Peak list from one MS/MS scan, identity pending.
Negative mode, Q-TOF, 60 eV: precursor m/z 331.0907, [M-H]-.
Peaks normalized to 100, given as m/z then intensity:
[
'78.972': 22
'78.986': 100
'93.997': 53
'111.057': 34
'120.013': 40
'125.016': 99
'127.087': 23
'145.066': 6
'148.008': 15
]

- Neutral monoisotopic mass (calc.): 332.0961
- Write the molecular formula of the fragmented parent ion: C14H20ClN2O3S-
- Major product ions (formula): 125.016 C7H6Cl-, 93.997 CH4NO2S-, 78.986 CH3O2S-
- Ion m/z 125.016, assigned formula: C7H6Cl-
- Seeing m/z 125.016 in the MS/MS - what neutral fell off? C7H14N2O3S
- Write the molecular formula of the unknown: C14H21ClN2O3S
- RDB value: 5
- Structural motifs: amide, sulfonamide, benzene ring, aryl chloride
- Which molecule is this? N-[1-(2-chlorophenyl)-2-methylpropan-2-yl]-2-methanesulfonamidopropanamide
- Propose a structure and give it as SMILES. CC(NS(C)(=O)=O)C(=O)NC(C)(C)Cc1ccccc1Cl
